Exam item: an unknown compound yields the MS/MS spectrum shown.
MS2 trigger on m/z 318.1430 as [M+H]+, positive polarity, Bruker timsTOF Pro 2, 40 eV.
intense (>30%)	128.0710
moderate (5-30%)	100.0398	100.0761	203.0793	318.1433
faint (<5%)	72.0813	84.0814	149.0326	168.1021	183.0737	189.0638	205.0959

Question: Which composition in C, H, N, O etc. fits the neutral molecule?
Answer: C14H18F3N3O2
Question: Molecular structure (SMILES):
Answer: n12cc(C(F)(F)F)nc1CCC(CN(C)C1CCOC1=O)C2
Question: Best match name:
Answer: 3-[methyl({[2-(trifluoromethyl)-5H,6H,7H,8H-imidazo[1,2-a]pyridin-6-yl]methyl})amino]oxolan-2-one
